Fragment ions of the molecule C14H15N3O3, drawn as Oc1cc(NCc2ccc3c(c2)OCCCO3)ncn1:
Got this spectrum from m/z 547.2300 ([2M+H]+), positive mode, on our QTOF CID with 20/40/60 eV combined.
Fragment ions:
strong (>30%): 163.076 274.119
medium (5-30%): 124.051
weak (<5%): 135.045
